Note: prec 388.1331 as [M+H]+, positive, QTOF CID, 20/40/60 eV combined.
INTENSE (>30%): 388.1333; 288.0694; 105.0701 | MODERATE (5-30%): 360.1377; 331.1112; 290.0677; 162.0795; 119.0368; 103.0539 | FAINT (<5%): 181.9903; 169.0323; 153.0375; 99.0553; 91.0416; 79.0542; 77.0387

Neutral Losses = CO (carbon monoxide) to 360.1377
Diagnostic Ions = 77.0387 = phenyl
Formula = C19H21N3O4S
Groups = amide; lactam; aniline nitrogen; sulfonamide; benzene ring; piperazine
Smiles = Cc1ccc(C)c(S(=O)(=O)Nc2ccc(C(=O)N3CCNC(=O)C3)cc2)c1
Name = 2,5-dimethyl-N-[4-(3-oxopiperazine-1-carbonyl)phenyl]benzene-1-sulfonamide
